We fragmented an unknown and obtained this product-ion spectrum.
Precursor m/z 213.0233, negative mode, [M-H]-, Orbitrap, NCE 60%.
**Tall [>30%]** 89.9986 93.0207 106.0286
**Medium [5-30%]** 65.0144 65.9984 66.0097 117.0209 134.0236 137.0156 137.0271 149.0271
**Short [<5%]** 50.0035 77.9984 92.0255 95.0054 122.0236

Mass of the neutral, [M-H]- basis: 213.0233 + 1.0073 = 214.0306 Da
My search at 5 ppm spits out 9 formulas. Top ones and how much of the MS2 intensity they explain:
C8H8FN2O2P -0.8 ppm, 40%
C7H4F2N4O2 +1.6 ppm, 100%
C10H6N4S -3.5 ppm, 59%
C12H7ClN2 +3.7 ppm, 34%
Only C7H4F2N4O2 explains m/z 134.0236, assigning it to C5H2N4O-; C10H6N4S does not.
Taking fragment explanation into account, C7H4F2N4O2 ranks highest (+1.6 ppm; RDBE 7).
Reading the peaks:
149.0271 C6H2FN4-, loss of CHFO2
134.0236 C5H2N4O-, loss of C2HF2O
117.0209 C5HN4-, loss of C2H2F2O2
Final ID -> n1cnn2c(C(F)F)c(C(=O)O)cnc12 | C7H4F2N4O2
